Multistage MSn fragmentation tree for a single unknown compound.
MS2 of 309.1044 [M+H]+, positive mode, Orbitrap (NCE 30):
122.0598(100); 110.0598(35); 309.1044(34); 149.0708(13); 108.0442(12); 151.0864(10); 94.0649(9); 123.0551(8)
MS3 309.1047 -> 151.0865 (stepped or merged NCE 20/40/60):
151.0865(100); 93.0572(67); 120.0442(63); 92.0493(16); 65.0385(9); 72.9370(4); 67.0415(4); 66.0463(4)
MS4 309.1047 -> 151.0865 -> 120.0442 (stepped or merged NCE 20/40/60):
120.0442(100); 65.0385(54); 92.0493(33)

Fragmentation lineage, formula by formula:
C15H15F2N2O3+ -(C7H4F2O2)-> C8H11N2O+ -(CH5N)-> C7H6NO+
Based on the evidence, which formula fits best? C15H14F2N2O3
Structural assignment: COc1ncccc1CNC(=O)COc1ccc(F)c(F)c1
State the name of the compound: 2-(3,4-DIFLUOROPHENOXY)-N-[(2-METHOXYPYRIDIN-3-YL)METHYL]ACETAMIDE
